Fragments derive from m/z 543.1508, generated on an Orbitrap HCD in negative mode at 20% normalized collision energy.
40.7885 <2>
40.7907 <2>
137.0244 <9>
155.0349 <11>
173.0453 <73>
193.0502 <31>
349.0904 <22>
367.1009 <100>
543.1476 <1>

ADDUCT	[M-H]-
FORMULA	C27H28O12
CLASS	Organooxygen compounds / Alcohols and polyols
NP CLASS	Shikimates and Phenylpropanoids; Phenylpropanoids (C6-C3)
SMILES	COc1cc(C=CC(=O)OC2CC(O)(C(=O)O)CC(O)C2OC(=O)C=Cc2ccc(O)c(OC)c2)ccc1O
NAME	4,5-Diferuloylquinic acid
REPORTED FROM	Artemisia annua
